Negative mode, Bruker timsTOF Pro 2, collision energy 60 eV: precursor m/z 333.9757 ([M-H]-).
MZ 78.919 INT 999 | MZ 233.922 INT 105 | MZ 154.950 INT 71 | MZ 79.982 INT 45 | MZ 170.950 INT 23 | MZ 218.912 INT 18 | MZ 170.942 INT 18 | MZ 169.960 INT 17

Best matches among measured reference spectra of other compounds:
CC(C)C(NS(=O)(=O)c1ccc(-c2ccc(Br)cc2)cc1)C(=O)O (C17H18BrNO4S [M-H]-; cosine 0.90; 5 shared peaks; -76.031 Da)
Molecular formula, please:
C11H14BrNO4S
Exercise: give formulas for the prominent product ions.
233.922 C6H5BrNO2S-, 154.950 C6H4Br-, 79.982 H2NO2S-, 78.919 Br-
SMILES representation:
CC(C)C(NS(=O)(=O)c1ccc(Br)cc1)C(=O)O
